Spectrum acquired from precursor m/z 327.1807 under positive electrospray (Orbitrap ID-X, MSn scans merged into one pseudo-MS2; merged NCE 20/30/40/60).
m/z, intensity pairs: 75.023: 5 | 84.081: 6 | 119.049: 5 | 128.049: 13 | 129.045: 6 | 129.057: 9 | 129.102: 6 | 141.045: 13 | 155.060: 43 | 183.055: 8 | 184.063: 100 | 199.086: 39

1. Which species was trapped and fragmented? [M+H]+
2. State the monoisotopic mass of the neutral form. 326.1743
3. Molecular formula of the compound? C18H22N4O2
4. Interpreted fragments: 199.086 C12H11N2O+, 184.063 C11H8N2O+, 155.060 C10H7N2+
5. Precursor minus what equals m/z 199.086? C6H12N2O
6. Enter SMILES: CCc1cc(NC(=O)N2CCCC(C(N)=O)C2)c2ccccc2n1
7. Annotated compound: N1-(2-ethylquinolin-4-yl)piperidine-1,3-dicarboxamide
